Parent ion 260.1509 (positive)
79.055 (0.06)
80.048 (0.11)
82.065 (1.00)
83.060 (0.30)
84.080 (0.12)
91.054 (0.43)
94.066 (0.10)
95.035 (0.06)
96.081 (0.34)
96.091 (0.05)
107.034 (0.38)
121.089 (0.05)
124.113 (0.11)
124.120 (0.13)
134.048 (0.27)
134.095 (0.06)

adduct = [M+H]+
neutral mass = 259.1433
formula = C13H17N5O
precursor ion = C13H18N5O+
smiles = N#Cc1ncn(CC(=O)N(C2CCCC2)C2CC2)n1
instrument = Bruker timsTOF Pro 2
collision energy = 60 eV
ccs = 168.7
